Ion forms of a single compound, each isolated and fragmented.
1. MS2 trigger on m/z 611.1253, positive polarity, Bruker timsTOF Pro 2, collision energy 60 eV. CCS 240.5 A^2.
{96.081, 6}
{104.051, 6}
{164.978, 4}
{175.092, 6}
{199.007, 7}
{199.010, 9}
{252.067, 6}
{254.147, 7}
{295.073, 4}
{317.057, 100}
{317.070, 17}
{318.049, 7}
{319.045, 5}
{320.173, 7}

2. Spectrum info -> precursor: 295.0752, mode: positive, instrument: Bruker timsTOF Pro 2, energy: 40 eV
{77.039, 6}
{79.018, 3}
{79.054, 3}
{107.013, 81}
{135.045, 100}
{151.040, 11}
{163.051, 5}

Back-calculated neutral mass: 294.0680 from 611.1253 as [2M+Na]+; 294.0679 from 295.0752 as [M+H]+.
Q: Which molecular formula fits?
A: C13H14N2O4S
Q: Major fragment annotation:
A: from the [M+H]+ precursor, 135.045 C8H7O2+, 107.013 C6H3O2+, 79.018 C5H3O+, 77.039 C6H5+
Q: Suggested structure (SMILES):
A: Cc1cc(C)n(S(=O)(=O)c2ccc3c(c2)OCCO3)n1
Q: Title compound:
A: 1-(2,3-dihydro-1,4-benzodioxine-6-sulfonyl)-3,5-dimethyl-1H-pyrazole
